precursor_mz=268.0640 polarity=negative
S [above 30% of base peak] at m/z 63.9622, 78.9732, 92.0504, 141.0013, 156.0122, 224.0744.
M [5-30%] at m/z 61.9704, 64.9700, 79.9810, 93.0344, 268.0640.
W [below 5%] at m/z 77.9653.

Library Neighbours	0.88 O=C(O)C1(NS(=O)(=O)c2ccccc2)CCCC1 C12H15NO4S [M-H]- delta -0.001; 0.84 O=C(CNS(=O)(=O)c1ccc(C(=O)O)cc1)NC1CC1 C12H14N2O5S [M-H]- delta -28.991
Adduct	[M-H]-
Formula	C12H15NO4S
Smiles	O=C(O)C1CCN(S(=O)(=O)c2ccccc2)CC1
Instrument	Orbitrap ID-X, MSn scans merged into one pseudo-MS2
Collision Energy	NCE 20/30/40/60 merged
